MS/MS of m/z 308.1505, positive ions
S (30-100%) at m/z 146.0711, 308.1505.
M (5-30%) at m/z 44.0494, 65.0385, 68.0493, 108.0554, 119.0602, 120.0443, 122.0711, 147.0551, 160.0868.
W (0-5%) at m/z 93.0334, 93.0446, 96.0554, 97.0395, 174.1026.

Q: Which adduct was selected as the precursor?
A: [M+H]+
Q: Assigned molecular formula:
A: C17H17N5O
Q: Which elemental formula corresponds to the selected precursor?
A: C17H18N5O+
Q: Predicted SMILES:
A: c1cnc(N2CC3CN(c4nc5ccccc5o4)CC3C2)nc1
Q: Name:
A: 2-[5-(pyrimidin-2-yl)-octahydropyrrolo[3,4-c]pyrrol-2-yl]-1,3-benzoxazole
Q: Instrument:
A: Orbitrap ID-X, MSn scans merged into one pseudo-MS2
Q: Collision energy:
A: merged NCE 20/40/45/60
